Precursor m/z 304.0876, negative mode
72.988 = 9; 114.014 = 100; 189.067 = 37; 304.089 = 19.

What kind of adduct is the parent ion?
[M-H]-
Possible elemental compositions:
C13H15N5O2S (+0.8 ppm), C13H12F5N3 (-0.9 ppm), C11H22Cl2FNO3 (-3.9 ppm), C8H15F4N5OS (+5.0 ppm), C14H16N3O3P (+6.4 ppm); 47 CHNOPSFCl formulas within 10 ppm
Proposed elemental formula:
C13H15N5O2S
Can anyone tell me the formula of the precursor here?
C13H14N5O2S-
Annotation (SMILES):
c1c(CNC(=O)Nc2nnc(C)s2)cccc1C(=O)NC
Give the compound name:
N-methyl-3-({[(5-methyl-1,3,4-thiadiazol-2-yl)carbamoyl]amino}methyl)benzamide
MS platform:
Bruker timsTOF Pro 2
Which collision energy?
20/40/60 eV combined
Collision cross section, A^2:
167.4
